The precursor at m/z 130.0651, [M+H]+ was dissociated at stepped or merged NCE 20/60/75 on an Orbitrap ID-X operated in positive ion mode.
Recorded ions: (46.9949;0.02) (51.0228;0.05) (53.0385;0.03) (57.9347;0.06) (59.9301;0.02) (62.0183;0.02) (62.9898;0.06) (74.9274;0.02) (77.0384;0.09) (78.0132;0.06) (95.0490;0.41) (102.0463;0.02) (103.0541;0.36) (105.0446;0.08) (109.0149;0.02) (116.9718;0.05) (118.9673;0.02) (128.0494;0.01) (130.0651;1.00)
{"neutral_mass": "129.0578", "formula": "C9H7N", "class": "Organoheterocyclic compounds > Isoquinolines and derivatives", "np_class": "Alkaloids > Tyrosine alkaloids", "groups": "benzene ring; pyridine", "smiles": "c1cccc2ccncc12", "name": "Isoquinoline"}
